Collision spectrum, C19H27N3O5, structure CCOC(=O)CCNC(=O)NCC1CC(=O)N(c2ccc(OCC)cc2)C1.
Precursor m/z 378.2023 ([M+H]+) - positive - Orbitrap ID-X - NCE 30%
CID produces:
72.0442	13	C3H6NO+
118.0862	80	C5H12NO2+
218.1178	7	C13H16NO2+
235.1444	100	C13H19N2O2+
261.1236	53	C14H17N2O3+
278.1503	28	C14H20N3O3+
290.1503	11	C15H20N3O3+
332.1606	38	C17H22N3O4+
